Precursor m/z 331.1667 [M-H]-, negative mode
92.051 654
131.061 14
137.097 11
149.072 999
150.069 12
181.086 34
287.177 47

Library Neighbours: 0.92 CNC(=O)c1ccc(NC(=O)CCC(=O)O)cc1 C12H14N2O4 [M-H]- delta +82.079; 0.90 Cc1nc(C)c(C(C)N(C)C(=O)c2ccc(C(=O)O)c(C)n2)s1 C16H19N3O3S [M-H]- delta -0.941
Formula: C18H24N2O4
Fragments: 287.177 C17H23N2O2-, 181.086 C10H13O3-, 149.072 C8H9N2O-, 92.051 C6H6N-
Neutral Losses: CO2 (carbon dioxide) to 287.177
Smiles: CNC(=O)c1ccc(NC(=O)CC2(C(=O)O)CCCCCC2)cc1
Instrument: Bruker timsTOF Pro 2
Collision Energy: 40 eV
Ccs: 187.6
